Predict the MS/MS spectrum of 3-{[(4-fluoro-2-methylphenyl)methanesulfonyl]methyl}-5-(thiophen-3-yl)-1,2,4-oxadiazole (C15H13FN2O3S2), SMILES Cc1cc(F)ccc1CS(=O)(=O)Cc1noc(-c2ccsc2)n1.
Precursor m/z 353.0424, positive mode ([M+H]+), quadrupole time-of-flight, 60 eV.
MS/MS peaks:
# high (30-100%)
123.0609 [C8H8F+]
# mid (5-30%)
77.0391 [C6H5+]; 97.0450 [C6H6F+]; 103.0547 [C8H7+]
# low (0-5%)
121.0455 [C8H6F+]
